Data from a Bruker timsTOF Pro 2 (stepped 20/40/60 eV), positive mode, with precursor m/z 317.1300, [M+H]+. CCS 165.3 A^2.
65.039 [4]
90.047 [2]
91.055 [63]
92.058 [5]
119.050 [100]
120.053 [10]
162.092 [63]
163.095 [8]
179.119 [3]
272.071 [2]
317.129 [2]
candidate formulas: C17H17FN2O3 (+1.3 ppm), C9H22ClFN6OS (-6.7 ppm), C11H26Cl2N4S (-8.9 ppm); 52 CHNOPSFCl formulas within 10 ppm
formula: C17H17FN2O3
fragments: 91.055 C7H7+
rdbe: 10
smiles: CN(C)C(=O)c1cccc(COc2cccc(F)c2C(N)=O)c1
name: 2-{[3-(dimethylcarbamoyl)phenyl]methoxy}-6-fluorobenzamide
